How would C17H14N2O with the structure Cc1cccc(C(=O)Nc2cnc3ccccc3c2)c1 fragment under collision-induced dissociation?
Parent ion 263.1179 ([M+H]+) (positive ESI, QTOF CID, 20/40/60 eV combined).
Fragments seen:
# mz Abundance
263.1185 100
91.0546 55
119.0496 26
171.0559 15
146.0606 13
117.0578 10
145.0762 4
128.0498 4
